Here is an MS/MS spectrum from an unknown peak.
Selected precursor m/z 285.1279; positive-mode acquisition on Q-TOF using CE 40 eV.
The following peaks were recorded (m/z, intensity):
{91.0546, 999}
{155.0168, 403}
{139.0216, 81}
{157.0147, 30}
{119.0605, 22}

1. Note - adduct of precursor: [M+H]+
2. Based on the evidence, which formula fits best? C13H20N2O3S
3. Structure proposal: Cc1ccc(S(=O)(=O)NCCC(=O)NC(C)C)cc1
